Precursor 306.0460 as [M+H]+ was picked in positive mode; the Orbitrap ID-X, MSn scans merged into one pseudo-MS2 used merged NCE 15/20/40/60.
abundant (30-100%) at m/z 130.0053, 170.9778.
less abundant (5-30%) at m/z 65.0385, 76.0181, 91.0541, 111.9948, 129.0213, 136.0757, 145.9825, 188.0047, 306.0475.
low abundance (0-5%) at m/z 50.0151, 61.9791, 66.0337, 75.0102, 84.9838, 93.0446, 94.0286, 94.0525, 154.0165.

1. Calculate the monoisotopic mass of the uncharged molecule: 305.0390
2. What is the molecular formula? C14H12ClN3OS
3. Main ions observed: 188.0047 C6H7ClN3S+, 170.9778 C6H4ClN2S+, 111.9948 C5H3ClN+, 91.0541 C7H7+, 76.0181 C5H2N+
4. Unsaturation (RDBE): 10
5. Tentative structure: O=C(Cc1ccccc1)NC(=S)Nc1ccc(Cl)cn1
